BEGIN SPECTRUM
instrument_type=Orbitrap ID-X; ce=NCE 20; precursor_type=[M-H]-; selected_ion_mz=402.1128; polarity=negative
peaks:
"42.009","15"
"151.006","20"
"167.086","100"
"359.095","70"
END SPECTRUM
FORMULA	C22H18ClN5O
PRECURSOR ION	C22H17ClN5O-
GROUPS	amide, benzene ring, aryl chloride
SMILES	c1cccc(C(C(=O)NCc2nnnn2-c2ccc(Cl)cc2)c2ccccc2)c1
